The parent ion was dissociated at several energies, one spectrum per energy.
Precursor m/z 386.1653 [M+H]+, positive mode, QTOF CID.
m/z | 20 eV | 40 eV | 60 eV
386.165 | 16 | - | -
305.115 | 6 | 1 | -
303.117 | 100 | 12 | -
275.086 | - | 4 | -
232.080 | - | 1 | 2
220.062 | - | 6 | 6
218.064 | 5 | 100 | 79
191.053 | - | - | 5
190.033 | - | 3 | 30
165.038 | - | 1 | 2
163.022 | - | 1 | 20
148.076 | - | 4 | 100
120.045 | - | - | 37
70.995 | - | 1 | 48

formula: C19H23N5O2S
smiles: CCOc1ccc(-c2nc(CN3CCOCC3c3ncnn3C)cs2)cc1
name: 4-{[2-(4-ethoxyphenyl)-1,3-thiazol-4-yl]methyl}-3-(1-methyl-1H-1,2,4-triazol-5-yl)morpholine
